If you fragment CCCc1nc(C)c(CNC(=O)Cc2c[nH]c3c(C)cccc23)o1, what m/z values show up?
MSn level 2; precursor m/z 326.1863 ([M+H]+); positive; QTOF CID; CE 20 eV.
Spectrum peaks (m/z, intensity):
326.187:100 256.145:23 239.119:9 155.119:12 144.082:17 138.092:84 126.092:40 85.077:9
